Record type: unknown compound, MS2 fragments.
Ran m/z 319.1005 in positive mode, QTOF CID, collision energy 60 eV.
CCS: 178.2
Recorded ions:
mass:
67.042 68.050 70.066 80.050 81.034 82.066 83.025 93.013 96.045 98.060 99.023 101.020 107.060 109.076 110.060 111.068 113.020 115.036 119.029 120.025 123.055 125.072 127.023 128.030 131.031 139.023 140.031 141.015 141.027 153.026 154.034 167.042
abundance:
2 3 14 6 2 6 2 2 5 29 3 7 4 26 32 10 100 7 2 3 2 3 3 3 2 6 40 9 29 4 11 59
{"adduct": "[M+H]+", "precursor_ion": "C15H13F2N4O2+", "formula": "C15H12F2N4O2", "rdbe": "11", "groups": "benzene ring; pyrimidine; aryl fluoride", "smiles": "Cc1ncn(Cc2nc(-c3ccc(F)c(F)c3)no2)c(=O)c1C", "name": "3-{[3-(3,4-difluorophenyl)-1,2,4-oxadiazol-5-yl]methyl}-5,6-dimethyl-3,4-dihydropyrimidin-4-one"}
